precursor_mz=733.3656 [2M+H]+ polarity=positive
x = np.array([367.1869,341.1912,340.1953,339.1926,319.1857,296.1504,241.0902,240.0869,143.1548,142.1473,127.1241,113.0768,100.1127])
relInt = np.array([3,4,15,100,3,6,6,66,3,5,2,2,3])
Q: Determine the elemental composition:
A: C16H28F2N2O3S
Q: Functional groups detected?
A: lactam; sulfonamide
Q: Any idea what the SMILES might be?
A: C1(CC(C)C)C(=O)NCCCN1S(=O)(=O)CC1CCCCC1(F)F
Q: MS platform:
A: Bruker timsTOF Pro 2
Q: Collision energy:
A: 60 eV
Q: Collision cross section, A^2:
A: 265.8
